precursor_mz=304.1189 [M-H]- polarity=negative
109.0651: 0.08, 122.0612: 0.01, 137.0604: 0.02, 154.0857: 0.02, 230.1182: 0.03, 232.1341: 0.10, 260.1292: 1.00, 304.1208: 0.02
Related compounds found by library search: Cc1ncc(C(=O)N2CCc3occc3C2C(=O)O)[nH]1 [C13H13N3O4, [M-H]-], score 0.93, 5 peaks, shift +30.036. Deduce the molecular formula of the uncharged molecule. C16H19NO5. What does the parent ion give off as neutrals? CO2 (carbon dioxide) to 260.1292. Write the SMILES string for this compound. O=C(O)C1c2ccoc2CCN1C(=O)C1OCC2CCCC21. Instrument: Bruker timsTOF Pro 2. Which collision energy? 20 eV. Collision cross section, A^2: 180.8.
